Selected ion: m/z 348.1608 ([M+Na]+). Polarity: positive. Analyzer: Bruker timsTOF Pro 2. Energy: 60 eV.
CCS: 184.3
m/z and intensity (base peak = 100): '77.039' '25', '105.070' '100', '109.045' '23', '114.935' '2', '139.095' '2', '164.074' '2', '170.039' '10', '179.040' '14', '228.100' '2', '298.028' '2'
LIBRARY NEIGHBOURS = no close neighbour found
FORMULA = C17H27NO3S
PRECURSOR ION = C17H27NNaO3S+
DIAGNOSTIC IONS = 77.039 = phenyl
SMILES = Cc1cccc(CS(=O)(=O)N2CCC(OCC(C)C)CC2)c1
